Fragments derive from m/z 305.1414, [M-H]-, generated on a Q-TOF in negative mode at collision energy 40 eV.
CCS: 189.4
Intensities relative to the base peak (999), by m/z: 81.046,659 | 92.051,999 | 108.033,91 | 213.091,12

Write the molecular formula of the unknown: C18H18N4O. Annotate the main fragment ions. 108.033 C5H4N2O-; 92.051 C6H6N-; 81.046 C4H5N2-. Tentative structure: Cc1[nH]ncc1C(=O)Nc1ccc(CNc2ccccc2)cc1.
